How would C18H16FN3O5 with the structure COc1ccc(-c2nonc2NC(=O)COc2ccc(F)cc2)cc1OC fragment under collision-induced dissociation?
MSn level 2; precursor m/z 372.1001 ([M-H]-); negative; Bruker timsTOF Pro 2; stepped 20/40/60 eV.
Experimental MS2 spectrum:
30-100%	111.025
5-30%	91.019; 193.042; 209.037; 372.101
0-5%	135.036
